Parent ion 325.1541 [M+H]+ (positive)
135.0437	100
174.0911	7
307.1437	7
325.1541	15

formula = C19H20N2O3
fragments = 307.1437 C19H19N2O2+, 174.0911 C11H12NO+, 135.0437 C8H7O2+
smiles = COc1ccccc1C(=O)NC1CCN(c2ccc(C)cc2)C1=O
instrument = Orbitrap ID-X
collision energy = 20% (normalized)
